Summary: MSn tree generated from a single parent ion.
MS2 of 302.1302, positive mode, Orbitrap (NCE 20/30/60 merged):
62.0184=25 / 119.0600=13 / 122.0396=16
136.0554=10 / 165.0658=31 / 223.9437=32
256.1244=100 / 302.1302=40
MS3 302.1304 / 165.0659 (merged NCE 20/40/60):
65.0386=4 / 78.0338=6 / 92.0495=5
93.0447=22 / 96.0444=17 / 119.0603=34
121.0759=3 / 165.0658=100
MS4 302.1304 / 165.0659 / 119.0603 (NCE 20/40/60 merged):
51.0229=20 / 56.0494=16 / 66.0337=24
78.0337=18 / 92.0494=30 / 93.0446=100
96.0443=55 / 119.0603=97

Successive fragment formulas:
C16H17FN3O2+, minus C8H8FN gives C8H9N2O2+, minus CH2O2 gives C7H7N2+
ADDUCT: [M+H]+
FORMULA: C16H16FN3O2
SMILES: N1(c2cccc(C(=O)O)n2)CCN(c2ccc(F)cc2)CC1
